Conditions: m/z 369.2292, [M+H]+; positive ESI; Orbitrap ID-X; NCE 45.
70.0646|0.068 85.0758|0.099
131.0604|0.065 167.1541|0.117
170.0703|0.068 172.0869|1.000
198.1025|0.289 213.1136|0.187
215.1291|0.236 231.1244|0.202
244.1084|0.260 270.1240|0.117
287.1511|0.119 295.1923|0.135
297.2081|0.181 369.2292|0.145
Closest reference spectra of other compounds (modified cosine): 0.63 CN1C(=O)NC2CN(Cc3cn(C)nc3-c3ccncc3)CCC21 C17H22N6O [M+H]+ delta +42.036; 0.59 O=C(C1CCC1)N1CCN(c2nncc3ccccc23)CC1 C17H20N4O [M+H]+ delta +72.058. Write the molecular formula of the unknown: C21H28N4O2. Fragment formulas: 244.1084 C13H14N3O2+, 198.1025 C12H12N3+, 172.0869 C10H10N3+. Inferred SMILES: CCOC(=O)c1nc(N2CCN(C3CCCCC3)CC2)c2ccccc2n1. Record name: ethyl 4-(4-cyclohexylpiperazin-1-yl)quinazoline-2-carboxylate.
